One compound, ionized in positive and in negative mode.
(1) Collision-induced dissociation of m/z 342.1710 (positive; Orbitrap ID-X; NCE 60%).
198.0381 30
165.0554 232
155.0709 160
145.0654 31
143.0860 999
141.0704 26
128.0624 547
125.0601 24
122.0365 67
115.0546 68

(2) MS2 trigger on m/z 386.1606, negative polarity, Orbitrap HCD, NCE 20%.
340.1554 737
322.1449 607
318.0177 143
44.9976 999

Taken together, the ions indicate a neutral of 341.1637 from 342.1710 as [M+H]+, 341.1624 from 386.1606 as [M+HCOO]-.
Q: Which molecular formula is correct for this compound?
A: C20H23NO4
Q: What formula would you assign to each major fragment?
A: from the [M+H]+ precursor, 165.0554 C9H9O3+, 143.0860 C11H11+, 128.0624 C10H8+, 122.0365 C7H6O2+, 115.0546 C9H7+
Q: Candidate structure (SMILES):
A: COc1cc(OC)cc(C(=O)NCC2(O)CCc3ccccc3C2)c1
